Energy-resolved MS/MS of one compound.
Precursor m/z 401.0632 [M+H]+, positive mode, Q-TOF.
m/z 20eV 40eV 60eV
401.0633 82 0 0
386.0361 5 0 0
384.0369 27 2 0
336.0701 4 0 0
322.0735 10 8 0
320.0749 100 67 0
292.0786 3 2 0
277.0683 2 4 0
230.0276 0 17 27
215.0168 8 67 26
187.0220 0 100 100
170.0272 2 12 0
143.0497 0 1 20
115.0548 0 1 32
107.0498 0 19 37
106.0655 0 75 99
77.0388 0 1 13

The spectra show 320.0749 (C19H14NO2S+) as the strongest signal at low energy, with 187.0220 (C11H7OS+) taking its place at high energy.
Formula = C19H16N2O4S2
Smiles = NS(=O)(=O)c1ccc(CNC(=O)c2cc3c(s2)-c2ccccc2OC3)cc1
Name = N-[(4-sulfamoylphenyl)methyl]-4H-thieno[3,2-c]chromene-2-carboxamide
